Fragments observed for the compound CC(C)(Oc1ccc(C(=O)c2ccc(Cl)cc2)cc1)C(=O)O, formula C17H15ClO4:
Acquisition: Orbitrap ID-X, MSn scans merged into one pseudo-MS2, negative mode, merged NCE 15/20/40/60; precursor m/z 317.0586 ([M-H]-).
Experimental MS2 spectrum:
mz_array = [231.0211, 92.0267, 91.0188]
intensity_array = [100.0, 6.8, 3.8]
ann = ["C13H8ClO2-", "C6H4O-", "C6H3O-"]
